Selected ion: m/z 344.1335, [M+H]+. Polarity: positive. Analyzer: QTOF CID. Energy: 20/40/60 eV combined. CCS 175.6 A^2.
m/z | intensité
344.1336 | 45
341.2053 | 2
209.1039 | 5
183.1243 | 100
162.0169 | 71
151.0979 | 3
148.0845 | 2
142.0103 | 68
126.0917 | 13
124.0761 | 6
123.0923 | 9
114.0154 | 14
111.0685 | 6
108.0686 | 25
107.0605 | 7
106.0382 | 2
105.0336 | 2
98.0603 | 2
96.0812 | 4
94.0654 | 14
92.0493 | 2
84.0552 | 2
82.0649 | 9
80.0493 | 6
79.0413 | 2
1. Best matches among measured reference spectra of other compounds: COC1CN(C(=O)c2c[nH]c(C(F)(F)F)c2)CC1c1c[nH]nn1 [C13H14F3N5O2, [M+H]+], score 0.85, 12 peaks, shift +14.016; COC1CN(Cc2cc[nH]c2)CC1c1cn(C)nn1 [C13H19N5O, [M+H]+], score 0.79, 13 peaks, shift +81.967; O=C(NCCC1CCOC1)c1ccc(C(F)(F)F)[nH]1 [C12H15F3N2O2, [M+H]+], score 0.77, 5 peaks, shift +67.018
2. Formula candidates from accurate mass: C13H23F2NO5S (-0.8 ppm), C14H16F3N5O2 (+1.8 ppm), C18H24Cl2FN (-2.2 ppm), C9H14F5N9 (-8.8 ppm), C17H13N9 (-9.2 ppm); 59 CHNOPSFCl formulas within 10 ppm
3. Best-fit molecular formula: C14H16F3N5O2
4. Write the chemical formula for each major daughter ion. 183.1243 C8H15N4O+, 162.0169 C6H3F3NO+, 142.0103 C6H2F2NO+, 114.0154 C5H2F2N+, 82.0649 C5H8N+
5. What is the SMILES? COC1CN(C(=O)c2c[nH]c(C(F)(F)F)c2)CC1c1cn(C)nn1
